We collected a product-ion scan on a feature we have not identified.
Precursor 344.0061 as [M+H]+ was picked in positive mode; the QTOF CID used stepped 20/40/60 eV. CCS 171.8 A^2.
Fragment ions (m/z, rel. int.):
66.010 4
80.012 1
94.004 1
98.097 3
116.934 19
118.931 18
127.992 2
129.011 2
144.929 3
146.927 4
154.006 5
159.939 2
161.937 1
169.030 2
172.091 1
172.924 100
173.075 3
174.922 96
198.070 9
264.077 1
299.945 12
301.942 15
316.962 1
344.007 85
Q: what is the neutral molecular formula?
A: C12H14BrN3O2S
Q: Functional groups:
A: amide, furan, aryl bromide
Q: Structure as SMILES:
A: CCC(CC)c1nnc(NC(=O)c2ccc(Br)o2)s1
